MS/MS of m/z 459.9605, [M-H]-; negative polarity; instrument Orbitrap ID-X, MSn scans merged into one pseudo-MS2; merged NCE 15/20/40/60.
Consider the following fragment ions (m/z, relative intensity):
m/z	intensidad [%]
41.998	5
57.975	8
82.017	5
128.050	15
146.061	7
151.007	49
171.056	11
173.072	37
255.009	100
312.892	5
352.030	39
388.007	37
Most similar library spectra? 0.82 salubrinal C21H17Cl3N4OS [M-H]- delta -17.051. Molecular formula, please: C18H15Cl4N3OS. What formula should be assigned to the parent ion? C18H14Cl4N3OS-. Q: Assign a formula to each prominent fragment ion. 388.007 C18H12Cl2N3OS-; 352.030 C18H11ClN3OS-; 255.009 C11H9Cl2N2O-; 173.072 C10H9N2O-; 171.056 C10H7N2O-; 146.061 C9H8NO-; 128.050 C9H6N-; 57.975 CNS-. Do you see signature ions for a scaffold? 41.998 = cyanate. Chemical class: Cinnamic acid amides. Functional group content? amide; aniline nitrogen; benzene ring; aryl chloride. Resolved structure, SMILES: O=C(C=Cc1ccccc1)NC(NC(=S)Nc1ccc(Cl)cc1)C(Cl)(Cl)Cl.
